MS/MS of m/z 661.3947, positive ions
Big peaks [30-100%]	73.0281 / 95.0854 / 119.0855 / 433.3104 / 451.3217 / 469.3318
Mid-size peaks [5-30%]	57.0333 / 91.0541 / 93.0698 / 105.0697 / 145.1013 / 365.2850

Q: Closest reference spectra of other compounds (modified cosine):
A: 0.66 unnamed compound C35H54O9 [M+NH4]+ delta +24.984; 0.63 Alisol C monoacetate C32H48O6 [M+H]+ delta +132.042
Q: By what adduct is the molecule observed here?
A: [M+H]+
Q: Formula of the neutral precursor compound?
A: C37H56O10
Q: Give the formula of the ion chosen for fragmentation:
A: C37H57O10+
Q: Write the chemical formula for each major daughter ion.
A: 451.3217 C30H43O3+; 433.3104 C30H41O2+; 73.0281 C3H5O2+
Q: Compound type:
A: Steroids and steroid derivatives / Cycloartanols and derivatives
Q: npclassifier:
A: Terpenoids > Triterpenoids > Cycloartane triterpenoids
Q: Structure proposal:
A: CC(=O)OC1CC23CC24CCC(OC2OCC(O)C(O)C2O)C(C)(C)C4CCC3C2(C)CC3OC4(CC(C)C3C12C)OCC1(C)OC14
Q: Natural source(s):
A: Actaea racemosa, Actaea cimicifuga, Actaea elata and 3 more
Q: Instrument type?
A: Orbitrap ID-X, MSn scans merged into one pseudo-MS2
Q: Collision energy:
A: stepped or merged NCE 15/20/40/60
